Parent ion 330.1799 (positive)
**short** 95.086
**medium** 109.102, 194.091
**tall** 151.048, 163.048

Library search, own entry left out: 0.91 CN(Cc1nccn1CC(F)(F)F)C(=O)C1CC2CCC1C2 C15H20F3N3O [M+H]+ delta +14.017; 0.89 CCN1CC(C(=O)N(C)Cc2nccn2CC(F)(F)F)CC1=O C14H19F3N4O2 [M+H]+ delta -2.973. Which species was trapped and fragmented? [M+H]+. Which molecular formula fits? C16H22F3N3O. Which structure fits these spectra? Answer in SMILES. CN(Cc1nccn1CC(F)(F)F)C(=O)CC1CC2CCC1C2. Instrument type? Bruker timsTOF Pro 2. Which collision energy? 40 eV.
